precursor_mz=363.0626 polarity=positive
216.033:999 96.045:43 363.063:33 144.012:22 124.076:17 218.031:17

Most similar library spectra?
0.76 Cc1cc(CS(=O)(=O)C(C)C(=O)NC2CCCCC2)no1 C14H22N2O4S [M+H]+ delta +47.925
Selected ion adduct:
[M+H]+
Molecule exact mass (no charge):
362.0548
Write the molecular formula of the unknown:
C14H13F3N2O4S
Peak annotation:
216.033 C8H10NO4S+, 96.045 C5H6NO+
Output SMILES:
c1cc(NC(=O)C(C)S(=O)(=O)Cc2cc(C)on2)c(F)c(F)c1F
Annotated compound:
2-[(5-methyl-1,2-oxazol-3-yl)methanesulfonyl]-N-(2,3,4-trifluorophenyl)propanamide
Instrument:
Bruker timsTOF Pro 2
CE:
20 eV
Collision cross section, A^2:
174.0
